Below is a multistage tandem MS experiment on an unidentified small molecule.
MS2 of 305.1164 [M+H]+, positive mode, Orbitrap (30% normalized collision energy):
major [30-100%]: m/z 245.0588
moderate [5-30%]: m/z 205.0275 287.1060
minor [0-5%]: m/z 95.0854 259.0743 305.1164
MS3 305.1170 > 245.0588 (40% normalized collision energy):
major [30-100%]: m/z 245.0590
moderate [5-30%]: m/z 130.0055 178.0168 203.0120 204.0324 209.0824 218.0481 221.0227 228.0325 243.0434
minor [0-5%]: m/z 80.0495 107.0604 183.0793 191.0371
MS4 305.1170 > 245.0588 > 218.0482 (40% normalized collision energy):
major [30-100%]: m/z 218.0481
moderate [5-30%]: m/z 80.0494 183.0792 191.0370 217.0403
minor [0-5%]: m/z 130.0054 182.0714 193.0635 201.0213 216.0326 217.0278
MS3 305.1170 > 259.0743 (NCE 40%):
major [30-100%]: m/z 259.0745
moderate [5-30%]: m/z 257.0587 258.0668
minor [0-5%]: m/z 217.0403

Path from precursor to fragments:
C15H18ClN4O+ -(C3H8O)-> C12H10ClN4+ -(CHN)-> C11H9ClN3+
C15H18ClN4O+ -(C2H6O)-> C13H12ClN4+
{"formula": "C15H17ClN4O", "smiles": "CC(O)CC1CCCN1c1nc2cc(Cl)ccn2c1C#N"}
